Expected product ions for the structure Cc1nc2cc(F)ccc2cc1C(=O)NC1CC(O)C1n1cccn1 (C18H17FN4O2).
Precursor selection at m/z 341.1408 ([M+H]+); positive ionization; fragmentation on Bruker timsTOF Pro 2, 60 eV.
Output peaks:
s, > 30 %: m/z 133.045 / 134.041 / 160.056
m, 5–30 %: m/z 140.050 / 158.041 / 188.051
w, ≤ 5 %: m/z 107.030 / 119.030
CCS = 180.9
